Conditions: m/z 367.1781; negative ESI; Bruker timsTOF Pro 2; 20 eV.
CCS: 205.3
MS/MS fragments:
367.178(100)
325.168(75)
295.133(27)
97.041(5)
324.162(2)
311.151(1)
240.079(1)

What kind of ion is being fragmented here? [M-H]-
Candidate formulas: C20H24N4O3 (+1.5 ppm), C12H29ClN8OS (-5.4 ppm), C8H21F5N10O (+9.2 ppm); 59 CHNOPSFCl formulas within 10 ppm
Empirical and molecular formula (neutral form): C20H24N4O3
2D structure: Cc1cc(NC(=O)C(C)Nc2ccc3c(c2)CCC(=O)N3CC2CC2)no1
Library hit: 2-{[1-(cyclopropylmethyl)-2-oxo-1,2,3,4-tetrahydroquinolin-6-yl]amino}-N-(5-methyl-1,2-oxazol-3-yl)propanamide
